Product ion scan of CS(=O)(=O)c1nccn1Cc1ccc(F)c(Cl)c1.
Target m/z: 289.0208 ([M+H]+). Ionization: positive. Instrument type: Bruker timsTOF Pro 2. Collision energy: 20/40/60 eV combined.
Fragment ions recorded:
143.0063, 100.0 = C7H5ClF+; 107.0296, 10.3 = C7H4F+; 108.0371, 5.6 = C7H5F+; 116.9906, 3.9
CCS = 160.2
